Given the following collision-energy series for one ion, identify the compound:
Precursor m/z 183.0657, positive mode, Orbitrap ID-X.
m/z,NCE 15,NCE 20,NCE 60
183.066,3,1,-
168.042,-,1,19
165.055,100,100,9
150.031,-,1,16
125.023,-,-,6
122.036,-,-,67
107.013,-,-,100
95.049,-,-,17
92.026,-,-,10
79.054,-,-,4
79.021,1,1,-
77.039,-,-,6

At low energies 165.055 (C9H9O3+) dominates the spectrum; 107.013 (C6H3O2+) does so at high energies.
{"adduct": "[M+H]+", "formula": "C9H10O4", "class": "Benzenoids > Benzene and substituted derivatives > Benzoic acids and derivatives", "smiles": "COc1cccc(OC)c1C(=O)O", "name": "2,6-DIMETHOXYBENZOIC ACID"}
